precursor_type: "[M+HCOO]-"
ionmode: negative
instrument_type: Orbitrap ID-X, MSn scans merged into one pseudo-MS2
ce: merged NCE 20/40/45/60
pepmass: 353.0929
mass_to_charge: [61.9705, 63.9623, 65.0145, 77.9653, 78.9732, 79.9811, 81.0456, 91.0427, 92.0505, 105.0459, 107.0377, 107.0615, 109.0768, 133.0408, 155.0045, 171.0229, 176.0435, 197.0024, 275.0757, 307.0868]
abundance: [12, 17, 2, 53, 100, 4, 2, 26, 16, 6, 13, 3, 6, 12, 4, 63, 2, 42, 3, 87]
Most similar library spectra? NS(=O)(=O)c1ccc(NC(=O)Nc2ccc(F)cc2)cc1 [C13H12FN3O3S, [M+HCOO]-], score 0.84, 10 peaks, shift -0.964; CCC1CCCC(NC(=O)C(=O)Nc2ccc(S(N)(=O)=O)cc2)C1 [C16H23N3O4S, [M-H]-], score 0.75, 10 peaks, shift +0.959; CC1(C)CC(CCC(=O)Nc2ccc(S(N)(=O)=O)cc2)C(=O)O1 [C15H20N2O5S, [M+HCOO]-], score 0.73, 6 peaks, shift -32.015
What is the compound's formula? C13H16N4O3S
Which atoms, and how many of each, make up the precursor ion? C14H17N4O5S-
Common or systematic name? 1-ethyl-5-methyl-N-(4-sulfamoylphenyl)-1H-pyrazole-4-carboxamide
What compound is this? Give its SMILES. CCn1ncc(C(=O)Nc2ccc(S(N)(=O)=O)cc2)c1C
